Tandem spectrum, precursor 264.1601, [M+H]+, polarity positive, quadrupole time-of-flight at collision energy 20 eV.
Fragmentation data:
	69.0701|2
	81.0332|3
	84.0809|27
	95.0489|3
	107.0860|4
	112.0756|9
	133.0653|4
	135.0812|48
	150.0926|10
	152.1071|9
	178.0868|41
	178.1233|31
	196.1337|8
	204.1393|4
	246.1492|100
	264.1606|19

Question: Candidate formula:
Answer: C15H21NO3
Question: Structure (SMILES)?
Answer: O=C(CC1(O)CCC1)N1CCCCC1c1ccco1
Question: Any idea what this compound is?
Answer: 1-[2-(furan-2-yl)piperidin-1-yl]-2-(1-hydroxycyclobutyl)ethan-1-one
